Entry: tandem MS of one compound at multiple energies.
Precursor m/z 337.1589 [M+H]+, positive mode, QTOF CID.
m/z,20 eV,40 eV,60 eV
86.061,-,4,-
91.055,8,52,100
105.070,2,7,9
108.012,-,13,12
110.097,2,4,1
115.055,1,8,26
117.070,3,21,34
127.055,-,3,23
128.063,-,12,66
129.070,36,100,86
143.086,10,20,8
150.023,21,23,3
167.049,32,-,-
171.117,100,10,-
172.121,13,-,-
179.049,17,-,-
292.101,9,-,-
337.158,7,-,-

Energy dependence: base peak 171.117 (C13H15+) at low CE -> 91.055 (C7H7+) at high CE.
1. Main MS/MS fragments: 171.117 C13H15+; 167.049 C12H7O+; 150.023 C4H8NO3S+; 143.086 C11H11+; 129.070 C10H9+; 128.063 C10H8+; 127.055 C10H7+; 117.070 C9H9+
2. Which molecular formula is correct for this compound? C17H24N2O3S
3. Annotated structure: CN(C)S(=O)(=O)CC(=O)N1CC2CCCCC21c1ccccc1
